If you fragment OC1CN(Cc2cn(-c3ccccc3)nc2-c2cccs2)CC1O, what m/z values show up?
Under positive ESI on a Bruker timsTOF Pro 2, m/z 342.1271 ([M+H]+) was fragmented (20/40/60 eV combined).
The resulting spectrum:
77.0387,"6.9" C6H5+|104.0497,"7.0"|109.0107,"5.8"|110.0066,"5.2"|130.0655,"8.0"|134.0061,"2.4" C7H4NS+|136.0218,"12.5"|195.0915,"4.4"|205.0765,"8.5"|206.0836,"11.1"|223.0435,"2.3" C14H9NS+|224.0408,"2.6" C13H8N2S+|237.0480,"3.8" C14H9N2S+|238.0553,"4.9" C14H10N2S+|239.0640,"100.0" C14H11N2S+|241.0621,"6.9"
